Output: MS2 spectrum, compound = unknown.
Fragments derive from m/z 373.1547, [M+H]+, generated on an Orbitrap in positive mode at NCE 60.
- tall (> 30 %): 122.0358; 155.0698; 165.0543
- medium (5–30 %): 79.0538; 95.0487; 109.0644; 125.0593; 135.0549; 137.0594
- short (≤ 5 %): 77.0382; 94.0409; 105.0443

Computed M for [M+H]+: 373.1547 - 1.0073 = 372.1474
Mass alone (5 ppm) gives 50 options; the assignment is C20H21FN2O4, error -3.0 ppm, RDBE 11.
Interpreting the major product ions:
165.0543 C9H9O3+, loss of C11H13FN2O
137.0594 C8H9O2+, loss of C12H13FN2O2
125.0593 C7H9O2+, loss of C13H13FN2O2
122.0358 C7H6O2+, loss of C13H16FN2O2
109.0644 C7H9O+, loss of C13H13FN2O3
95.0487 C6H7O+, loss of C14H15FN2O3
79.0538 C6H7+, loss of C14H15FN2O4
Structural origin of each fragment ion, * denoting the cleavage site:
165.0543 *C(=O)c1cc(OC)cc(OC)c1
137.0594 *c1cc(OC)cc(OC)c1
79.0538 *c1ccc(*)cc1
All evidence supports C20H21FN2O4 with the connectivity COc1cc(OC)cc(C(=O)NCC2CC(=O)N(c3ccc(F)cc3)C2)c1.
Configuration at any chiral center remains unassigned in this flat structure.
